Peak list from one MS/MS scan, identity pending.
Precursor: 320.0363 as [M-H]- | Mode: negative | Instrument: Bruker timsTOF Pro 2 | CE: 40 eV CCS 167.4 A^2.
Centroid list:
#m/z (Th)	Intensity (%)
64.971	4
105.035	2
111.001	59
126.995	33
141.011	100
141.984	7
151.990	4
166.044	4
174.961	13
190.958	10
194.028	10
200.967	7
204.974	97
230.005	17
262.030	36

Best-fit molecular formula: C12H16ClNO5S. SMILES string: CCCN(CC(=O)O)S(=O)(=O)c1ccc(Cl)cc1OC.
